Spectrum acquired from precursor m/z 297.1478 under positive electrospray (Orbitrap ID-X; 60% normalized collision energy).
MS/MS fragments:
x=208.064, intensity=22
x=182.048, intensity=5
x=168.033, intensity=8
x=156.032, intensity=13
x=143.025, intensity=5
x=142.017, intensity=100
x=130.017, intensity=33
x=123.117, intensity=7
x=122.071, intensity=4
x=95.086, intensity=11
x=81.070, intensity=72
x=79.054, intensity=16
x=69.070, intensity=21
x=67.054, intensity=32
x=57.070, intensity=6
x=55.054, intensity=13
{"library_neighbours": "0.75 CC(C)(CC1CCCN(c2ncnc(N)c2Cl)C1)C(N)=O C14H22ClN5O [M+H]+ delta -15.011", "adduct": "[M+H]+", "neutral_mass": "296.1404", "formula": "C14H21ClN4O", "precursor_ion": "C14H22ClN4O+", "fragments": "142.017 C5H5ClN3+; 130.017 C4H5ClN3+; 81.070 C6H9+", "groups": "amide; piperidine; pyrimidine; aryl chloride", "smiles": "c1ncnc(N2CCCC(CC(C)(C)C(N)=O)C2)c1Cl"}
